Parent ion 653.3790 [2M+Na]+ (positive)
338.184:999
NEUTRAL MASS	315.1947
FORMULA	C18H25N3O2
FRAGMENTS	338.184 C18H25N3NaO2+
INSTRUMENT	Bruker timsTOF Pro 2
COLLISION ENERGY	stepped 20/40/60 eV
CCS	266.7
